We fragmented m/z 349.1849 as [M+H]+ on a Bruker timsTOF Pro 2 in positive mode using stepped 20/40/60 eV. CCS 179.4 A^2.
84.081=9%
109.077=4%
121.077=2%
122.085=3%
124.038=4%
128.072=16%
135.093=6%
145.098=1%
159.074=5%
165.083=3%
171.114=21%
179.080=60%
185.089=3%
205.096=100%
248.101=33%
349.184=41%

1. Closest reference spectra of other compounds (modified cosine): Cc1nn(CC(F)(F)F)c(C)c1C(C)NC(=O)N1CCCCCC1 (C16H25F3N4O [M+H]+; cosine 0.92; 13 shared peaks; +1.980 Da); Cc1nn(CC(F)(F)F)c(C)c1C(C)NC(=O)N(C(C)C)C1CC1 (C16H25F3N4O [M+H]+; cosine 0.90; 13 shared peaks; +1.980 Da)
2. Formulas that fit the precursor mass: C16H27F2N2O2P (-0.6 ppm), C15H23F3N4O2 (+0.9 ppm), C16H28O8 (-2.3 ppm), C15H26F2N4OS (-5.5 ppm), C17H30ClFN2S (-7.5 ppm); 43 CHNOPSFCl formulas within 10 ppm
3. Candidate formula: C15H23F3N4O2
4. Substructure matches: alcohol; urea; piperidine; pyrazole; trifluoromethyl
5. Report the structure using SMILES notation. Cc1nn(CC(F)(F)F)c(C)c1C(C)NC(=O)N1CCCC(O)C1
